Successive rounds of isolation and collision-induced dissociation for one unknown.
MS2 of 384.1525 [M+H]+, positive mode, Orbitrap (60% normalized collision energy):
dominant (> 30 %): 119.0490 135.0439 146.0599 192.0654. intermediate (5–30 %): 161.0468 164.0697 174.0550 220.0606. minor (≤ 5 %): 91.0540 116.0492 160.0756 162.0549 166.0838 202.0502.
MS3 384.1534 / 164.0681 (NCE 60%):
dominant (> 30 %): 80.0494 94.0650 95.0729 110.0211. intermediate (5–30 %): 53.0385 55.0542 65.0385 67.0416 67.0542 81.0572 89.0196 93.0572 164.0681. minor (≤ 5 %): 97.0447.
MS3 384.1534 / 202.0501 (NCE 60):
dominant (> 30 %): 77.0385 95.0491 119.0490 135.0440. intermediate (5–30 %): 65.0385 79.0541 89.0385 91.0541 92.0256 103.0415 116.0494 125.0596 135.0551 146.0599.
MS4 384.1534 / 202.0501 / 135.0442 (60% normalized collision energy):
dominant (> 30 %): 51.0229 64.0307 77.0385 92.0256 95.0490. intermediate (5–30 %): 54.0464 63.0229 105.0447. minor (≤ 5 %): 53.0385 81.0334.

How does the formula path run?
C18H21F3N3O3+, minus C11H12N2O3 gives C7H9F3N+
C18H21F3N3O3+, minus C7H13F3N2 gives C11H8NO3+
Formula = C18H20F3N3O3
Smiles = COc1ccc(-c2ocnc2C(=O)NCC2CCN(CC(F)(F)F)C2)cc1
